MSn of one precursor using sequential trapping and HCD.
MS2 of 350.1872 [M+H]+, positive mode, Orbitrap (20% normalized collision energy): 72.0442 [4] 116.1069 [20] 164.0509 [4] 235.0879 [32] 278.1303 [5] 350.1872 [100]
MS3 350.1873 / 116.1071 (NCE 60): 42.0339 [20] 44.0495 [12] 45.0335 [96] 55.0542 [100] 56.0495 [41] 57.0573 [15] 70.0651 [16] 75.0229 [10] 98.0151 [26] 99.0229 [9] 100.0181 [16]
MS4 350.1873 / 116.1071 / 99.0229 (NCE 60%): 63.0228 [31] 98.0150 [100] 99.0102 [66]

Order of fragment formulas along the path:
C18H25FN3O3+, minus C12H11FN2O2 gives C6H14NO+
1. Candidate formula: C18H24FN3O3
2. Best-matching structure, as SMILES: CC1(C)CN(CCNC(=O)C2CC(=O)Nc3cc(F)ccc32)CCO1
